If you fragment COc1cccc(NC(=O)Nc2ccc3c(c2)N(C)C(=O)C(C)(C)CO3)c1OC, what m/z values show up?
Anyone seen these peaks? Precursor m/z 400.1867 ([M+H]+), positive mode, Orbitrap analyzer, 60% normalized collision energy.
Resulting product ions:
major [>30%]: m/z 139.063 [C7H9NO2+]
moderate [5-30%]: m/z 94.065 [C6H8N+], 121.052 [C7H7NO+], 122.060 [C7H8NO+], 154.086 [C8H12NO2+], 162.042 [C8H6N2O2+], 177.066 [C9H9N2O2+]
minor [<5%]: m/z 124.039
